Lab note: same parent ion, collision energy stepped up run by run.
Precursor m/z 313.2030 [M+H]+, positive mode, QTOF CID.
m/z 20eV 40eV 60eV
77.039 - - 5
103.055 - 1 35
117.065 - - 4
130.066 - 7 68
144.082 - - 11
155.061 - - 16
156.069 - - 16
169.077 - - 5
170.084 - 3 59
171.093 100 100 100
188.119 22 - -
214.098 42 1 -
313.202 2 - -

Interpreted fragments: 214.098 C12H12N3O+, 188.119 C11H14N3+, 171.093 C11H11N2+, 170.084 C11H10N2+, 156.069 C10H8N2+, 155.061 C10H7N2+
Provide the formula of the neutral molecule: C18H24N4O
Resolved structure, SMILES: Cn1ccnc1C(NC(=O)NC1CCCCC1)c1ccccc1
